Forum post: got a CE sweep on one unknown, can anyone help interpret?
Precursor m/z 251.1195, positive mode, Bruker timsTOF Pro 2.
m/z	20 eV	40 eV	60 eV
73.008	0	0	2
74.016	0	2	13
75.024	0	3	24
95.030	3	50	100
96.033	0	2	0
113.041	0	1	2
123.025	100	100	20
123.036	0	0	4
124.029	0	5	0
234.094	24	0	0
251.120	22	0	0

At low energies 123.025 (C7H4FO+) dominates the spectrum; 95.030 (C6H4F+) does so at high energies.
Question: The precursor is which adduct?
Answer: [M+H]+
Question: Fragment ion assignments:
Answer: 234.094 C13H13FNO2+, 123.025 C7H4FO+, 95.030 C6H4F+
Question: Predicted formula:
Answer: C13H15FN2O2
Question: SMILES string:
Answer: N1(C(=O)c2ccc(F)cc2)CC(C)C(C(N)=O)C1
